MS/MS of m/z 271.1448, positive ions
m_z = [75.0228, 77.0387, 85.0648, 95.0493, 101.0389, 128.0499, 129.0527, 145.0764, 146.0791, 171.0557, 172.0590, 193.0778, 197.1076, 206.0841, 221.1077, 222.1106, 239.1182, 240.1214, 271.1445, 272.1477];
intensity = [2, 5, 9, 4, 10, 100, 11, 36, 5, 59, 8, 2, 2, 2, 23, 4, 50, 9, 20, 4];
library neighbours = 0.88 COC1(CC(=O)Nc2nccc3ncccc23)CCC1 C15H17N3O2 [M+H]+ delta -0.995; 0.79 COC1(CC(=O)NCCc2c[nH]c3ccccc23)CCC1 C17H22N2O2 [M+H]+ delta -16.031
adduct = [M+H]+
candidate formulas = C8H20ClFN6O (+1.5 ppm), C16H18N2O2 (+2.6 ppm), C8H22N4O4S (+5.0 ppm), C11H18F4N2O (+7.4 ppm), C11H24FO4P (-7.8 ppm); 19 CHNOPSFCl formulas within 10 ppm
formula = C16H18N2O2
fragments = 239.1182 C15H15N2O+; 171.0557 C10H7N2O+; 128.0499 C9H6N+
name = N-(isoquinolin-3-yl)-2-(1-methoxycyclobutyl)acetamide
smiles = COC1(CC(=O)Nc2cc3ccccc3cn2)CCC1
instrument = Bruker timsTOF Pro 2
collision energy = stepped 20/40/60 eV
ccs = 163.2
